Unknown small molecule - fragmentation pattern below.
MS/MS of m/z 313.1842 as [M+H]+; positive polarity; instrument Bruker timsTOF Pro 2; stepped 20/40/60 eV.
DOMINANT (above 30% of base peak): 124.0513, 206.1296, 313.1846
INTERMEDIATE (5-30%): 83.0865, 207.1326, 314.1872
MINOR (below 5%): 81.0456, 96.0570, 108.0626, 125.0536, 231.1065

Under [M+H]+, neutral M equals 313.1842 - 1.0073 = 312.1769 Da.
Of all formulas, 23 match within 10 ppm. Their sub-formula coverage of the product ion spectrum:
C10H20N10O2 -0.5 ppm, 90%
C15H22F2N4O +2.4 ppm, 92%
C10H25FN6O2S +8.2 ppm, 71%
C14H24N4O4 -9.1 ppm, 82%
C15H22F2N4O and C10H20N10O2 explain the fragments about equally well. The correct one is C15H22F2N4O (+2.4 ppm, RDBE 6).
Main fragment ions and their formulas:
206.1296 C11H16N3O+, loss of C4H7F2N
124.0513 C5H6N3O+, loss of C10H17F2N
83.0865 C6H11+, loss of C9H12F2N4O
So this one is N-(3-cyclohexyl-1-methyl-1H-pyrazol-4-yl)-3,3-difluoropyrrolidine-1-carboxamide, C15H22F2N4O, with SMILES Cn1cc(NC(=O)N2CCC(F)(F)C2)c(C2CCCCC2)n1.
